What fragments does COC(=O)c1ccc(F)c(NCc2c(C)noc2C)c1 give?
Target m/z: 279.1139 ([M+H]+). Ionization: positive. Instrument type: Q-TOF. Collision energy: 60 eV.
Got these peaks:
83.030 70
90.035 68
110.041 100 C6H5FN+
110.062 43
133.045 39
135.048 31 C8H6FN+
137.004 54 C7H2FO2+
140.050 46 C7H7FNO+
